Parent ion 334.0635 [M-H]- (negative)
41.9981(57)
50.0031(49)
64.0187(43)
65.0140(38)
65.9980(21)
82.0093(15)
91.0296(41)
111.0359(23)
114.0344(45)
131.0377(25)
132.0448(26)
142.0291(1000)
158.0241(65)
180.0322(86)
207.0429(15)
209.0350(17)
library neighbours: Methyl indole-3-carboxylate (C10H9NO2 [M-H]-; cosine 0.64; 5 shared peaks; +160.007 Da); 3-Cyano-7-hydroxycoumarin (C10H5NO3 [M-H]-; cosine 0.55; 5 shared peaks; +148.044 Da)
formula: C15H11F2N3O4
diagnostic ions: 41.9981 = cyanate
smiles: Cn1ncc(C(=O)Nc2ccc3oc(C(=O)O)cc3c2)c1C(F)F
name: 5-[5-(difluoromethyl)-1-methyl-1H-pyrazole-4-amido]-1-benzofuran-2-carboxylic acid
instrument: Orbitrap ID-X
collision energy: NCE 60
